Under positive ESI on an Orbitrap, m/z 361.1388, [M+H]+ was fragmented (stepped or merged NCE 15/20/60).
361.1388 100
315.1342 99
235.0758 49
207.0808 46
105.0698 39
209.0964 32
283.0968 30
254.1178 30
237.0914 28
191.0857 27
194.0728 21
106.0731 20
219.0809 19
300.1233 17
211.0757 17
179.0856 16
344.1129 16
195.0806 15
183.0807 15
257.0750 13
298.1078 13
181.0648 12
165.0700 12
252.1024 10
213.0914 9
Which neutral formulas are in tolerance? C14H24F4N2S2 (-0.5 ppm), C13H21ClN6O4 (+0.7 ppm), C18H20N2O6 (-1.7 ppm), C14H16F4N6O (-1.8 ppm); 46 CHNOPSFCl formulas within 5 ppm. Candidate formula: C18H20N2O6. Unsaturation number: 10. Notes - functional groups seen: carboxylic acid; phenol; primary amine; benzene ring. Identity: L,L-dityrosine. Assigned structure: NC(Cc1ccc(O)c(-c2cc(CC(N)C(=O)O)ccc2O)c1)C(=O)O.
